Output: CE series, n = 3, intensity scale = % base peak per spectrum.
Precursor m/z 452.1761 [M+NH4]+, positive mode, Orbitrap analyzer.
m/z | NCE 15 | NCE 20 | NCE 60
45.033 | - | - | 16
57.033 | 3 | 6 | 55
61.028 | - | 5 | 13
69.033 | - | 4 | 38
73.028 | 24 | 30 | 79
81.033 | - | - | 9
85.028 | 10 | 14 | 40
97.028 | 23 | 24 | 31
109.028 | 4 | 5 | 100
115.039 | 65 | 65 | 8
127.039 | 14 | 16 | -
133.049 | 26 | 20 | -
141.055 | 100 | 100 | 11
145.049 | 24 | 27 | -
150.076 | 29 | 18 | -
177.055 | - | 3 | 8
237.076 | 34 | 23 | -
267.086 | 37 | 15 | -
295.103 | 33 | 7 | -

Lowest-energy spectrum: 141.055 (C7H9O3+) on top. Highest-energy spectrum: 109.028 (C6H5O2+) on top.
{"fragments": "295.103 C11H19O9+; 267.086 C13H15O6+; 237.076 C12H13O5+; 145.049 C6H9O4+; 141.055 C7H9O3+; 133.049 C5H9O4+; 127.039 C6H7O3+; 115.039 C5H7O3+", "formula": "C18H26O12", "smiles": "COc1cc(OC2OC(COC3OCC(O)C(O)C3O)C(O)C(O)C2O)ccc1O", "name": "2-(4-Hydroxy-3-methoxyphenoxy)-6-[(3,4,5-trihydroxyoxan-2-yl)oxymethyl]oxane-3,4,5-triol"}
